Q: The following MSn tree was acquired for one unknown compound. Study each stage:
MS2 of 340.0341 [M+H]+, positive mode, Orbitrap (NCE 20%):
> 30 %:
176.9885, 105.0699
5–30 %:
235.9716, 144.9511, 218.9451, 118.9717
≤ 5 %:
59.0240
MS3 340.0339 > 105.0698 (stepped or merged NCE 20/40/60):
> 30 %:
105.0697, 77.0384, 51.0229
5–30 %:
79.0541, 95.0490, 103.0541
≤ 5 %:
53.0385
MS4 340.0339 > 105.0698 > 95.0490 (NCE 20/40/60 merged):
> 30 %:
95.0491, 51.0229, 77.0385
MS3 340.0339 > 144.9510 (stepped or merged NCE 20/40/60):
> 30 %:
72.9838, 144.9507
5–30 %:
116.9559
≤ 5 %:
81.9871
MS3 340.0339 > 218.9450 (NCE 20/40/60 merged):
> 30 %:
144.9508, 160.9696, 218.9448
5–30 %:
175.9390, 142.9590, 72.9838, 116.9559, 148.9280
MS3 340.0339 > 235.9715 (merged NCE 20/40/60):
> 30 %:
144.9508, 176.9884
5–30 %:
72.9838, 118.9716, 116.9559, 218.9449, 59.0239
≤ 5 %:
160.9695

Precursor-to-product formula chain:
C14H15ClN3OS2+ -(C6H6ClN3OS2)-> C8H9+
C14H15ClN3OS2+ -(C9H13N3S)-> C5H2ClOS+
C14H15ClN3OS2+ -(C8H11N)-> C6H4ClN2OS2+
C14H15ClN3OS2+ -(C8H8)-> C6H7ClN3OS2+
Chemical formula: C14H14ClN3OS2. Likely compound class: Thiophene carboxylic acids and derivatives. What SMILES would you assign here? CC(NC(=S)NNC(=O)c1ccc(Cl)s1)c1ccccc1.
